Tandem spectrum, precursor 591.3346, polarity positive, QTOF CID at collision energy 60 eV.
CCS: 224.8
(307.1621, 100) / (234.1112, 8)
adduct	[2M+Na]+
formula	C14H24N2O4
fragments	307.1621 C14H24N2NaO4+, 234.1112 C11H17NNaO3+
smiles	CCOC1CC(C(=O)N2CCCC2(COC)C(N)=O)C1
